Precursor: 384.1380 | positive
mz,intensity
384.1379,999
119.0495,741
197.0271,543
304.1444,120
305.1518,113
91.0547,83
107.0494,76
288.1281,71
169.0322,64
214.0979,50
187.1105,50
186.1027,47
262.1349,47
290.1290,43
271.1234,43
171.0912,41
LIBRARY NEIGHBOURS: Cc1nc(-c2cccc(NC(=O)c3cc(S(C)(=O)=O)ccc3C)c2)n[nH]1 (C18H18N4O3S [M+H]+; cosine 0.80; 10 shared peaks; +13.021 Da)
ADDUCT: [M+H]+
FORMULA: C20H21N3O3S
SMILES: Cc1cc(C)n(-c2cccc(NC(=O)c3cc(S(C)(=O)=O)ccc3C)c2)n1
INSTRUMENT: Bruker timsTOF Pro 2
COLLISION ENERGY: 40 eV
CCS: 184.1
